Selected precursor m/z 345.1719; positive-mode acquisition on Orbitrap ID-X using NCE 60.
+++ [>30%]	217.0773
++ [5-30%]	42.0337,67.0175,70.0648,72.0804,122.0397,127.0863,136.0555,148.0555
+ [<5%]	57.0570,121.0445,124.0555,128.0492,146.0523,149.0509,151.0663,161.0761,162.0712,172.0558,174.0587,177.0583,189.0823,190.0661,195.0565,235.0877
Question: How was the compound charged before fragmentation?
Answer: [M+H]+
Question: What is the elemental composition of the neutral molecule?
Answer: C18H21FN4O2
Question: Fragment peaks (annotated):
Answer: 217.0773 C12H10FN2O+; 127.0863 C6H11N2O+; 72.0804 C4H10N+; 70.0648 C4H8N+; 42.0337 C2H4N+
Question: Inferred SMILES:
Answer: Cc1nn(-c2ccc(F)cc2)c(C)c1C(=O)N1CC(=O)N(C)C(C)C1
